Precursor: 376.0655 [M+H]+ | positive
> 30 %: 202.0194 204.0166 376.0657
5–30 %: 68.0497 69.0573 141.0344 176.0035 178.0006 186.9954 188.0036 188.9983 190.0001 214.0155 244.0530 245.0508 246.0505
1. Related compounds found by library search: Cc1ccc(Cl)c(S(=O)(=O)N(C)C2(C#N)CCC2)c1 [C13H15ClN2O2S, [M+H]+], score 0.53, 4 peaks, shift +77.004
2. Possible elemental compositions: C14H10F5N5S (+1.4 ppm), C15H19Cl2N3O2S (+1.9 ppm), C12H17Cl2F6NO (-2.4 ppm), C9H13F3N5O6P (+7.1 ppm), C15H10FN5O6 (-8.8 ppm); 152 CHNOPSFCl formulas within 10 ppm
3. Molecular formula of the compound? C15H19Cl2N3O2S
4. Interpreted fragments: 245.0508 C10H14ClN2OS+, 188.0036 C8H8Cl2N+, 176.0035 C7H8Cl2N+, 69.0573 C4H7N+, 68.0497 C4H6N+
5. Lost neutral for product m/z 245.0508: C5H6ClNO
6. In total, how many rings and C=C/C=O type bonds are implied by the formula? 7
7. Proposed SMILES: N#CCCCS(=O)(=O)N1CCCN(c2ccc(Cl)c(Cl)c2)CC1
8. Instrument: Bruker timsTOF Pro 2
9. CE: stepped 20/40/60 eV
10. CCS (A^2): 182.5
